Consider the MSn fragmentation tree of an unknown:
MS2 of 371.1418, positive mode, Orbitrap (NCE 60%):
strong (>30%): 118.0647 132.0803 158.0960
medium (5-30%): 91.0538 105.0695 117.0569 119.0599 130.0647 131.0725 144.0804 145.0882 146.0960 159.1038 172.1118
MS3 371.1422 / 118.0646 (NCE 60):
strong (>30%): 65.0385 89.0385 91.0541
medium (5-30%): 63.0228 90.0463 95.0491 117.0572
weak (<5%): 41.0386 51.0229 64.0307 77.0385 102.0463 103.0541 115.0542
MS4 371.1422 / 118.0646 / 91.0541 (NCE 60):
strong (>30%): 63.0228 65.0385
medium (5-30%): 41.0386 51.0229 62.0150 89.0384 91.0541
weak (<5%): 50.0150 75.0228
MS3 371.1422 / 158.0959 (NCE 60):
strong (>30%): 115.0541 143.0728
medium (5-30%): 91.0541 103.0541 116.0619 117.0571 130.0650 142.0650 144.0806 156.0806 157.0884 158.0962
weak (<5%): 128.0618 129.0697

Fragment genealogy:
C20H23N2O3S+, minus C12H15NO3S gives C8H8N+, minus CHN gives C7H7+
C20H23N2O3S+, minus C9H11NO3S gives C11H12N+
- Adduct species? [M+H]+
- What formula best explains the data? C20H22N2O3S
- Annotation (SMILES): Cc1ccc(N2C(=O)N(c3cccc(C)c3C)C3CS(=O)(=O)CC32)cc1
